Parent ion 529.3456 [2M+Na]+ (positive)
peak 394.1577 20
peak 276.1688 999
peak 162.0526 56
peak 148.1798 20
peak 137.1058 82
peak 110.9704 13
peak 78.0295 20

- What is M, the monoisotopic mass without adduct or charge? 253.1790
- Elemental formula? C13H23N3O2
- Annotate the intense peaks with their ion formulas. 276.1688 C13H23N3NaO2+, 162.0526 C7H9NNaO2+, 137.1058 C6H14N2Na+
- What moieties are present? amide, lactam, primary amine, piperidine
- SMILES: NCC1CCCCN1C(=O)CCN1CCCC1=O
- Instrument: Bruker timsTOF Pro 2
- CE: 60 eV
- Collision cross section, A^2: 231.2
